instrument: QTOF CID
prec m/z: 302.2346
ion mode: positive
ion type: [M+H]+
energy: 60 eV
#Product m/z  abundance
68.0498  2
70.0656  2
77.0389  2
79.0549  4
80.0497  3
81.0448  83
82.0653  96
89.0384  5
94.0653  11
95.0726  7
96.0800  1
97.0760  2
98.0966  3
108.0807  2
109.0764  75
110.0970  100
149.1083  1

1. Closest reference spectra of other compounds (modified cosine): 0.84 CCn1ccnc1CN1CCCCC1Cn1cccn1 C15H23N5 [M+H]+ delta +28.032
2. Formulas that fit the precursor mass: C14H28FN5O (-1.5 ppm), C17H27N5 (+2.2 ppm), C16H32ClN3 (-3.8 ppm), C16H31NO4 (+6.7 ppm), C14H31N5S (-8.9 ppm)
3. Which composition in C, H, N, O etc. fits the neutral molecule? C17H27N5
4. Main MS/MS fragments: 110.0970 C7H12N+, 109.0764 C6H9N2+, 94.0653 C6H8N+, 82.0653 C5H8N+, 81.0448 C4H5N2+
5. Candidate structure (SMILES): c1c(C)nn(CC2CCCCN2Cc2nccn2CC)c1C
6. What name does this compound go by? 2-[(3,5-dimethyl-1H-pyrazol-1-yl)methyl]-1-[(1-ethyl-1H-imidazol-2-yl)methyl]piperidine
